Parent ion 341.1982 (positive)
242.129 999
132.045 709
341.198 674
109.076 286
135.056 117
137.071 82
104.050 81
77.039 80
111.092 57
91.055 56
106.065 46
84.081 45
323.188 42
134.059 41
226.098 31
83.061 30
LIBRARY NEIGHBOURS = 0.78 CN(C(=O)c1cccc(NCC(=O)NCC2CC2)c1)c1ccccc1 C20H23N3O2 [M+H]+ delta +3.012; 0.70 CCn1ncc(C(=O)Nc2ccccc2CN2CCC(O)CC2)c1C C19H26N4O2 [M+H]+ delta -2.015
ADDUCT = [M+H]+
CANDIDATE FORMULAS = C14H27F3N4S (+0.2 ppm), C12H24N10S (+0.9 ppm), C19H24N4O2 (+2.9 ppm), C11H29ClN8S (-4.5 ppm); 36 CHNOPSFCl formulas within 10 ppm
FORMULA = C19H24N4O2
PRECURSOR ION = C19H25N4O2+
FRAGMENTS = 242.129 C14H16N3O+; 137.071 C7H9N2O+; 135.056 C7H7N2O+; 132.045 C8H6NO+; 111.092 C6H11N2+; 109.076 C6H9N2+; 104.050 C7H6N+; 77.039 C6H5+
SMILES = CCc1cc(C(=O)Nc2cccc(CN3CCCCC3=O)c2)n(C)n1
INSTRUMENT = Bruker timsTOF Pro 2
COLLISION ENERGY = stepped 20/40/60 eV
CCS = 175.7
